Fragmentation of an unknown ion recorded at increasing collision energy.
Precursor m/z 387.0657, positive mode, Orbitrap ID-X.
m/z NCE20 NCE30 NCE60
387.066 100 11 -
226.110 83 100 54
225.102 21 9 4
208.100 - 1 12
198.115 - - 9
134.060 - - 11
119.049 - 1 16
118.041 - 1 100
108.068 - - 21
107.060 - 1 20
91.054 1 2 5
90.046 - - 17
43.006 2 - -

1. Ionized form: [M+H]+
2. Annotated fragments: 226.110 C14H14N2O+; 225.102 C14H13N2O+; 208.100 C14H12N2+; 134.060 C8H8NO+; 119.049 C8H7O+; 108.068 C6H8N2+; 107.060 C6H7N2+; 90.046 C7H6+
3. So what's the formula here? C20H16Cl2N2O2
4. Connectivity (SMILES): O=C(NCc1ccccn1)c1ccc(COc2cc(Cl)ccc2Cl)cc1
